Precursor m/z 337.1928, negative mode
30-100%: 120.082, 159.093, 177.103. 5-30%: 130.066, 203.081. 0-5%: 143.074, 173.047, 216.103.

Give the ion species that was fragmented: [M-H]-. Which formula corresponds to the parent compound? C21H26N2O2. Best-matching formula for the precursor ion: C21H25N2O2-. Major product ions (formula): 203.081 C11H11N2O2-, 177.103 C10H13N2O-, 159.093 C10H11N2-, 130.066 C9H8N-, 120.082 C8H10N-. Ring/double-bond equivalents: 10. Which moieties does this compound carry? amide, benzene ring. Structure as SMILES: c1ccc(C)c(NC(=O)CNC(=O)C(CCC)c2ccccc2)c1C. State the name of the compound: N-{[(2,6-dimethylphenyl)carbamoyl]methyl}-2-phenylpentanamide. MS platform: Bruker timsTOF Pro 2. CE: 40 eV. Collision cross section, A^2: 192.0.
